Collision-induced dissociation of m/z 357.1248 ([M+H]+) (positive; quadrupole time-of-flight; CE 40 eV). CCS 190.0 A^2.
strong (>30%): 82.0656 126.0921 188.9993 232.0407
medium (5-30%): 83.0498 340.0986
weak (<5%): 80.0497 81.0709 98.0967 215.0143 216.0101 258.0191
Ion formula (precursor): C16H23Cl2N4O+
Losses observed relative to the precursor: H3N (ammonia) to 340.0986
Elemental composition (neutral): C16H22Cl2N4O
rdbe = 7
Elucidated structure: c1nc(N2CCN(C(=O)CC3CCNCC3)CC2)c(Cl)cc1Cl
